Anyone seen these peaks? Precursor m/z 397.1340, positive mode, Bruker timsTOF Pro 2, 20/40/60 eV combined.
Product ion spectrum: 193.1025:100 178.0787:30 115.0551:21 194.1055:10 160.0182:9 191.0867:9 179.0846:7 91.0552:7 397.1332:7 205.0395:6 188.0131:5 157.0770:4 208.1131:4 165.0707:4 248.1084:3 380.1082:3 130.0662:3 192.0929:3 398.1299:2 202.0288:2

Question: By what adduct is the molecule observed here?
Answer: [M+H]+
Question: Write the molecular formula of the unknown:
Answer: C20H20N4O3S
Question: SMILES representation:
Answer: NS(=O)(=O)c1cnn(CC(=O)N2CCc3ccccc3C2c2ccccc2)c1
Question: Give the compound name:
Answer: 1-{2-oxo-2-[(1R)-1-phenyl-1,2,3,4-tetrahydroisoquinolin-2-yl]ethyl}-1H-pyrazole-4-sulfonamide
